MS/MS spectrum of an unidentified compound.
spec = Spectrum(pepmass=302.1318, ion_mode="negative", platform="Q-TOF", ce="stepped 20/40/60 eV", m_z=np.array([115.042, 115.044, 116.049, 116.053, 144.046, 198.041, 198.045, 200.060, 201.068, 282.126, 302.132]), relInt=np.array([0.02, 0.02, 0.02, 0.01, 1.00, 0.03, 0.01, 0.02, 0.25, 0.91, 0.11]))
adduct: [M-H]-
neutral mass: 303.1383
precursor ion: C16H17FN3O2-
fragments: 282.126 C16H16N3O2-, 201.068 C11H9N2O2-, 144.046 C9H6NO-
neutral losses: FH (hydrogen fluoride) to 282.126
formula: C16H18FN3O2
rdbe: 9
groups: amide, secondary amine, benzene ring, pyridine, pyrrolidine
smiles: CNCC1CC(F)CN1C(=O)c1cc2ccccc2c(=O)[nH]1
